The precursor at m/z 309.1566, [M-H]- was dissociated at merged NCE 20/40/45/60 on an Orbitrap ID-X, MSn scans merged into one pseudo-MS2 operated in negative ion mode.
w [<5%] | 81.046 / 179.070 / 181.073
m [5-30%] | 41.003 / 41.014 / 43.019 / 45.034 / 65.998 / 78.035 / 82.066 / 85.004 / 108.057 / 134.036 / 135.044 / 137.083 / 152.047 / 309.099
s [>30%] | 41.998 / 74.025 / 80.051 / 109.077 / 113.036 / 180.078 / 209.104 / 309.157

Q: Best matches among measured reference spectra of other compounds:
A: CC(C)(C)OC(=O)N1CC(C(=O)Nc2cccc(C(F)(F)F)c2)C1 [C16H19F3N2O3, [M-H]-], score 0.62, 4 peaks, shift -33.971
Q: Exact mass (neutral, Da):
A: 310.1641
Q: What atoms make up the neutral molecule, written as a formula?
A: C14H22N4O4
Q: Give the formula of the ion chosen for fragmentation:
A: C14H21N4O4-
Q: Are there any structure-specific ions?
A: 41.998 = cyanate
Q: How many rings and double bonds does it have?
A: 6
Q: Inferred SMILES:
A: CCCOCC(=O)N1CCCC1c1n[nH]nc1C(=O)OCC
